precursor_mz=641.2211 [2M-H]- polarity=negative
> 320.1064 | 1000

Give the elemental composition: C17H20ClNO3. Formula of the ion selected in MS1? C34H39Cl2N2O6-. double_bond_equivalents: 8. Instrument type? Bruker timsTOF Pro 2. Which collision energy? 20 eV. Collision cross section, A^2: 258.0.
